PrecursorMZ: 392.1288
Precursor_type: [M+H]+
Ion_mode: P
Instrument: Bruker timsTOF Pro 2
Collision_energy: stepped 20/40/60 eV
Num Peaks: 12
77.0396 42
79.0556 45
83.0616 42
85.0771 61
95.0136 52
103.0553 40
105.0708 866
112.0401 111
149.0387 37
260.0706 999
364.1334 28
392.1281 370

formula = C18H21N3O5S
smiles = o1c(C(N)=O)ccc1S(=O)(=O)N1CCN(C(=O)Cc2ccc(C)cc2)CC1
